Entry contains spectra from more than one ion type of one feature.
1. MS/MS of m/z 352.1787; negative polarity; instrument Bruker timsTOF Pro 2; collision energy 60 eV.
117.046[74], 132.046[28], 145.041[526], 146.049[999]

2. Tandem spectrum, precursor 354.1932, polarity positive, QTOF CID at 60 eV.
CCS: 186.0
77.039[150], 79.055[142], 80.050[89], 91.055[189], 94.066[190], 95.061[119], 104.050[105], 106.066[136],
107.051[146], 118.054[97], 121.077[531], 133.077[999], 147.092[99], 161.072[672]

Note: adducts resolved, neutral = 353.1860 from 352.1787 as [M-H]-; 353.1859 from 354.1932 as [M+H]+.
formula	C19H23N5O2
fragments	from the [M+H]+ precursor, 161.072 C9H9N2O+, 133.077 C8H9N2+, 121.077 C7H9N2+, 94.066 C6H8N+, 77.039 C6H5+
smiles	C1(c2cnn(C)c2)C(CNc2nc3cc(C)ccc3o2)CCC(=O)N1C
